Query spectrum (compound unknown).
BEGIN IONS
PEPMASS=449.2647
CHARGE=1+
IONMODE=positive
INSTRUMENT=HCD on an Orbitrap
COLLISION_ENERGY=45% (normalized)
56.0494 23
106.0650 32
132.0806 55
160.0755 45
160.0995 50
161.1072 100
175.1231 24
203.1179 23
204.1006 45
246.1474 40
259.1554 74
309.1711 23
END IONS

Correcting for [M+H]+, the parent compound comes out at 449.2647 - 1.0073 = 448.2574 Da.
Mass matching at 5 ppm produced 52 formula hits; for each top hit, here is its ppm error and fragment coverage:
C20H33ClN10 -0.9 ppm, 100%
C25H40N2OS2 -1.7 ppm, 100%
C25H32N6O2 -2.8 ppm, 100%
Fragment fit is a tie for C25H32N6O2 and C20H33ClN10. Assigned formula C25H32N6O2 (-2.8 ppm, RDBE 13).
Fragment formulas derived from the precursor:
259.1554 C14H19N4O+, loss of C11H14N2O
204.1006 C10H12N4O+, loss of C15H21N2O
161.1072 C10H13N2+, loss of C15H20N4O2
160.0995 C10H12N2+, loss of C15H21N4O2
160.0755 C10H10NO+, loss of C15H23N5O
132.0806 C9H10N+, loss of C16H23N5O2
106.0650 C7H8N+, loss of C18H25N5O2
Fragmentation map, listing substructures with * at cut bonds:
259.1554 *COc1cc(C(C)(C)C)nn1-c1nc(C)cc(C)n1
204.1006 *COc1cc(*)nn1-c1nc(C)cc(C)n1
161.1072 *N1CCN(c2ccccc2)CC1
160.0995 *N1CCN(c2ccccc2)CC1
All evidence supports C25H32N6O2 with the connectivity Cc1cc(C)nc(-n2nc(C(C)(C)C)cc2OCC(=O)N2CCN(c3ccccc3)CC2)n1.
